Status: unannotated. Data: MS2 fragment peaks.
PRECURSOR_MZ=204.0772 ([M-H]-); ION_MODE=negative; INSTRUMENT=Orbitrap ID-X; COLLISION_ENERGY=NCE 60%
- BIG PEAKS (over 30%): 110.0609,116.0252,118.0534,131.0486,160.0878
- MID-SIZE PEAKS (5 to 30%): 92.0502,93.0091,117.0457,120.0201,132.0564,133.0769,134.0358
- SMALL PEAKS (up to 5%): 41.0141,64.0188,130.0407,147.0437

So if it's [M-H]-, the molecule itself is 204.0772 + 1.0073 = 205.0845 Da.
Mass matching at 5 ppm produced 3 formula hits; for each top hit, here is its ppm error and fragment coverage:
C5H12ClN7 +1.0 ppm, 3%
C10H11N3O2 -3.2 ppm, 100%
C5H11F4N3O +3.2 ppm, 46%
The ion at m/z 160.0878 discriminates the candidates: C10H11N3O2 gives C9H10N3-, while C5H11F4N3O offers no subformula.
C10H11N3O2 was retained as the molecular formula: -3.2 ppm, RDBE 7, best fragment agreement.
Product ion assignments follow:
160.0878 C9H10N3-, loss of carbon dioxide (CO2)
147.0437 C7H5N3O-, loss of C3H5O
134.0358 C6H4N3O-, loss of C4H6O
132.0564 C7H6N3-, loss of C3H4O2
131.0486 C7H5N3-, loss of C3H5O2
117.0457 C7H5N2-, loss of C3H5NO2
116.0252 C6H2N3-, loss of C4H8O2
Substructures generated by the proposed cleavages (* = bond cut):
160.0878 *c1cc(C)nc2c1cnn2CC
132.0564 *c1cc(C)nc2c1cnn2*
131.0486 *c1cc(C)nc2c1cnn2*
The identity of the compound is CCn1ncc2c(C(=O)O)cc(C)nc21, formula C10H11N3O2.
